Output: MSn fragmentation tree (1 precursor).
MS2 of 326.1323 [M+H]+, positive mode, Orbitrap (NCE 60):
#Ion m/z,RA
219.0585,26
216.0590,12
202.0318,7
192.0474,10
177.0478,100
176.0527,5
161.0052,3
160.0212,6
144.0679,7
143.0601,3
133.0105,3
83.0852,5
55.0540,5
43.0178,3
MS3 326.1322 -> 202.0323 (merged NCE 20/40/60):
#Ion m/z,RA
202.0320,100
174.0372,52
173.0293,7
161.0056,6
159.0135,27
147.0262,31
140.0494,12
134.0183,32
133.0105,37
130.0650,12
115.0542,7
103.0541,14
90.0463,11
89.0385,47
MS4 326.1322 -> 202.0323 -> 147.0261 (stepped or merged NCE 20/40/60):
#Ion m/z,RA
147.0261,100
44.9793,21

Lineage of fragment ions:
C18H20N3OS+ -(C7H12N2)-> C11H8NOS+ -(C2HNO)-> C9H7S+
formula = C18H19N3OS
smiles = Cc1ccc(NCc2nc3sc4c(c3c(=O)[nH]2)CCCC4)cc1
